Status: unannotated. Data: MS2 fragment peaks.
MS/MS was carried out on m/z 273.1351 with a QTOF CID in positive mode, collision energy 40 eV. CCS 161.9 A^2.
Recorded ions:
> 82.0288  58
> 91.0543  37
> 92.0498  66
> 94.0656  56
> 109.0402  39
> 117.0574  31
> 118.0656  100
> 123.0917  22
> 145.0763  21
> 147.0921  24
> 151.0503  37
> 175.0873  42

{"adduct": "[M+H]+", "formula": "C14H16N4O2", "smiles": "CN1C(=O)CC(NCc2ccon2)C1c1cccnc1", "name": "(4R,5S)-1-methyl-4-{[(1,2-oxazol-3-yl)methyl]amino}-5-(pyridin-3-yl)pyrrolidin-2-one"}
